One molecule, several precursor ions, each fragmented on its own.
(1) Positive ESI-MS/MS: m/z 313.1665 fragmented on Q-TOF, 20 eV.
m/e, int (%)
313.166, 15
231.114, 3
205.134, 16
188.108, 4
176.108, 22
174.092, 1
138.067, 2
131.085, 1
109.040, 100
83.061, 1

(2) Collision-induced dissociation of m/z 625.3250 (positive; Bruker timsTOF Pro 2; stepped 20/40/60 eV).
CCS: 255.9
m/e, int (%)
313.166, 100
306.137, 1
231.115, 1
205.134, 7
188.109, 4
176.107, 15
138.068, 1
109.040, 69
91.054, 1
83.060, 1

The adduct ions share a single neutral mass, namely 312.1592 from 313.1665 as [M+H]+, 312.1589 from 625.3250 as [2M+H]+.
{"formula": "C17H20N4O2", "fragments": "from the [2M+H]+ precursor, 313.166 C17H21N4O2+, 205.134 C12H17N2O+, 188.109 C12H14NO+, 176.107 C11H14NO+, 109.040 C5H5N2O+", "name": "5-methyl-N-{[(2R,3S)-1-methyl-5-oxo-2-phenylpyrrolidin-3-yl]methyl}-1H-pyrazole-4-carboxamide", "smiles": "Cc1[nH]ncc1C(=O)NCC1CC(=O)N(C)C1c1ccccc1"}
